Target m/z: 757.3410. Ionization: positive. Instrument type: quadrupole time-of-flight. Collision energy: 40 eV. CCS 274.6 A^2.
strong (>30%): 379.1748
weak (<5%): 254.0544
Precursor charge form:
[2M+H]+
Write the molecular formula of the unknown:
C19H21F3N4O
